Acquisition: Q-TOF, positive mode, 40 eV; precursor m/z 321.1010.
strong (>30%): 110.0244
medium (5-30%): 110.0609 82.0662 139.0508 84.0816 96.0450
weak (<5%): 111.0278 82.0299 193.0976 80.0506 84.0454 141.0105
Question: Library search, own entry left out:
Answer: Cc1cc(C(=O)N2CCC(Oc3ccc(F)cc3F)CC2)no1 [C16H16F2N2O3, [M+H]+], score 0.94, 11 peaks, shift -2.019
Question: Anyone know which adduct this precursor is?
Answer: [M+H]+
Question: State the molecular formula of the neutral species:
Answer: C16H17ClN2O3
Question: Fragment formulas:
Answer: 110.0609 C6H8NO+, 110.0244 C5H4NO2+, 82.0662 C5H8N+
Question: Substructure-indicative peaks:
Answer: 84.0816 = tetrahydropyridinium (piperidine type)
Question: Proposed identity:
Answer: 4-(2-chlorophenoxy)-1-(5-methyl-1,2-oxazole-3-carbonyl)piperidine
Question: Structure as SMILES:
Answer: C(=O)(c1cc(C)on1)N1CCC(Oc2ccccc2Cl)CC1
